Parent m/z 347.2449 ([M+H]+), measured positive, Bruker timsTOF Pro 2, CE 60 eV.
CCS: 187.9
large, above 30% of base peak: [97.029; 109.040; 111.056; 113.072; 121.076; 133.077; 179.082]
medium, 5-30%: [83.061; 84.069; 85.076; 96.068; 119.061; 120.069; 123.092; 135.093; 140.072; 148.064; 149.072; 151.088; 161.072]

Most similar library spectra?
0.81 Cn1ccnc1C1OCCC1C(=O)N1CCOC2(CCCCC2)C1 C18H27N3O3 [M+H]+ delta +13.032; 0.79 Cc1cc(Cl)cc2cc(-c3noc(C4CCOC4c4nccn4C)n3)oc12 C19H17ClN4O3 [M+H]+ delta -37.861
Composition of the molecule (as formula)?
C19H30N4O2
Elemental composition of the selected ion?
C19H31N4O2+
What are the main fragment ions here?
179.082 C9H11N2O2+; 133.077 C8H9N2+; 113.072 C5H9N2O+; 111.056 C5H7N2O+; 109.040 C5H5N2O+
functional_groups:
amide; tertiary amine; piperazine; imidazole
Connectivity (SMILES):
Cn1ccnc1C1OCCC1C(=O)N1CCN(C2CCCCC2)CC1
